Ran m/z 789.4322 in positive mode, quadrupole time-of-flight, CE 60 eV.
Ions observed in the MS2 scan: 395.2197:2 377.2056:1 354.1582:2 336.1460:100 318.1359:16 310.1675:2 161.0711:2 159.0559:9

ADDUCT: [2M+H]+
FORMULA: C21H26N6O2
FRAGMENTS: 336.1460 C18H18N5O2+, 318.1359 C18H16N5O+, 159.0559 C9H7N2O+
GROUPS: amide, benzene ring, imidazole, pyrazole
SMILES: c12c(C(=O)NC(C)C)cnn1CCC(CNC(=O)c1ccc3c(c1)ncn3C)C2
